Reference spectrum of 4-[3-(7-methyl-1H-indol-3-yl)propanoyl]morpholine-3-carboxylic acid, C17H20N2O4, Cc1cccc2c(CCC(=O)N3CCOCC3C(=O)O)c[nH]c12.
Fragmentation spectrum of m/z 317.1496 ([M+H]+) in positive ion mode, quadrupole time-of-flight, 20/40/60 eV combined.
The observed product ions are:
Big peaks, above 30% of base peak: 144.081 [C10H10N+] | Mid-size peaks, 5-30%: 132.066 [C5H10NO3+]	86.060 [C4H8NO+]	186.092 [C12H12NO+]	143.073 [C10H9N+] | Small peaks, below 5%: 142.065 [C10H8N+]	317.149 [C17H21N2O4+]	115.055 [C9H7+]
Collision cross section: 169.0
